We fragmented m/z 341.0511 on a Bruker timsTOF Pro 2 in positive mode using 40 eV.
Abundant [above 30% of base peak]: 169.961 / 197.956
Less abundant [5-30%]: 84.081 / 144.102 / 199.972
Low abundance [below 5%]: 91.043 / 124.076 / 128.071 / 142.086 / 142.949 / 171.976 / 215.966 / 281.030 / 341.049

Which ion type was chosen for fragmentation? [M+H]+
What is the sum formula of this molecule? C14H17BrN2O3
Compound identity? 2-[1-(5-bromo-4-methylpyridine-3-carbonyl)piperidin-2-yl]acetic acid
Compound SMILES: Cc1c(Br)cncc1C(=O)N1CCCCC1CC(=O)O
